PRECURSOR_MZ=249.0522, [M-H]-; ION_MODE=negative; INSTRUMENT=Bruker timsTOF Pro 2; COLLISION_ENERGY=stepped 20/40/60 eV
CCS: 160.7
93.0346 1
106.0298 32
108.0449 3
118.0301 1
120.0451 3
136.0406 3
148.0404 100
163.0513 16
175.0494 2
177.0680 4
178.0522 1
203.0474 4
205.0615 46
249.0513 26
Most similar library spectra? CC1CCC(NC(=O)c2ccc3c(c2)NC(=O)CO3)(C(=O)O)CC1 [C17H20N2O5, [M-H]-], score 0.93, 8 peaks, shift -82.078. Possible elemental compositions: C10H16FO2PS (+0.8 ppm), C11H10N2O5 (+2.0 ppm), C10H15ClO5 (-5.3 ppm); 26 CHNOPSFCl formulas within 10 ppm. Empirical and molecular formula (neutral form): C11H10N2O5. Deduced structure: O=C(O)CNC(=O)c1ccc2c(c1)NC(=O)CO2. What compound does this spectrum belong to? 2-[(3-oxo-3,4-dihydro-2H-1,4-benzoxazin-6-yl)formamido]acetic acid.
